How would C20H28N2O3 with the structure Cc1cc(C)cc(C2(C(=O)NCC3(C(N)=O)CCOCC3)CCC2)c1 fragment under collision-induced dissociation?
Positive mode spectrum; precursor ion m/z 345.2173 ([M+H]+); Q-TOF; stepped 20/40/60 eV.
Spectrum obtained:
(91.054, 9) [C7H7+]; (97.065, 2) [C6H9O+]; (105.070, 7) [C8H9+]; (115.054, 6) [C9H7+]; (116.062, 10) [C9H8+]; (117.070, 5) [C9H9+]; (119.086, 9) [C9H11+]; (129.070, 14) [C10H9+]; (131.086, 74) [C10H11+]; (144.094, 19) [C11H12+]; (145.102, 7) [C11H13+]; (159.118, 100) [C12H15+]; (187.111, 2) [C13H15O+]; (300.197, 18) [C19H26NO2+]; (328.191, 74) [C20H26NO3+]; (330.193, 2) [C19H26N2O3+]; (345.218, 3) [C20H29N2O3+]
Ion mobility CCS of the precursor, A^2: 184.2
